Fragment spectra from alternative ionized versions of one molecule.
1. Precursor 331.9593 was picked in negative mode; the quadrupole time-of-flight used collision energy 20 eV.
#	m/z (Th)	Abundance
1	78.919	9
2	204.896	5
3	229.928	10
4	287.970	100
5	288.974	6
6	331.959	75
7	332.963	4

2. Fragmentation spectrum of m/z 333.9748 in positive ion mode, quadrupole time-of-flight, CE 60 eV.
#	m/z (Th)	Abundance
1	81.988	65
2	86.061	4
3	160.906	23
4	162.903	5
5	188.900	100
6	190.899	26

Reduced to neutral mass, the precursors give 332.9666 from 331.9593 as [M-H]-, 332.9675 from 333.9748 as [M+H]+.
Which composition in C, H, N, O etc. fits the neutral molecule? C11H12BrNO4S. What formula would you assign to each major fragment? from the [M+H]+ precursor, 188.900 C5H2BrOS+, 160.906 C4H2BrS+, 86.061 C4H8NO+, 81.988 C4H2S+. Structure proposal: O=C(O)CC1COCCN1C(=O)c1csc(Br)c1.
